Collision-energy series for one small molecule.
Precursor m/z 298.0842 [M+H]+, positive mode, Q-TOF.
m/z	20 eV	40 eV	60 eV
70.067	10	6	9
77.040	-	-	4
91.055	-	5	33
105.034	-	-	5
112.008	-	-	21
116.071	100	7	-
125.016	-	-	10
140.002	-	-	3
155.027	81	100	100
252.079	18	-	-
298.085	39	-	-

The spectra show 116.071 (C5H10NO2+) as the strongest signal at low energy, with 155.027 (C8H8ClO+) taking its place at high energy.
Q: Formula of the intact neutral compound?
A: C14H16ClNO4
Q: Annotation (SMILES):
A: COc1ccc(CC(=O)N2CCCC2C(=O)O)c(Cl)c1
